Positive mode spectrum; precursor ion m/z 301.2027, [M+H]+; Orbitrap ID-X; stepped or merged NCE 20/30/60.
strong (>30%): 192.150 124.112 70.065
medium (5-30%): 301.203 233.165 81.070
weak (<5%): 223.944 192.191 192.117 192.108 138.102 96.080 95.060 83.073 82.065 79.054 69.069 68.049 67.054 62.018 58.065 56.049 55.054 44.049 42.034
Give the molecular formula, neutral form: C17H24N4O
What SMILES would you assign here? Cc1cccc(OCC2CCCN(CCn3cccn3)C2)n1
